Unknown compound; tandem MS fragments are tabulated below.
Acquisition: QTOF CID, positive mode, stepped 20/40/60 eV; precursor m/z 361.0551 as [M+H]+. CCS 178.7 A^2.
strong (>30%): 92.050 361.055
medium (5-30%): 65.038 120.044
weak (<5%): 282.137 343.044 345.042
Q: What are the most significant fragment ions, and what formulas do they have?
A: 120.044 C7H6NO+, 92.050 C6H6N+, 65.038 C5H5+
Q: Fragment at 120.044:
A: C7H6NO+
Q: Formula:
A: C17H17BrN2O2
Q: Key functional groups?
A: amide; benzene ring; pyridine; aryl bromide
Q: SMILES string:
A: Cc1cccc(C(=O)N2CC(C)(C)Oc3cc(Br)ccc32)n1
Q: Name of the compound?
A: 7-bromo-2,2-dimethyl-4-(6-methylpyridine-2-carbonyl)-3,4-dihydro-2H-1,4-benzoxazine
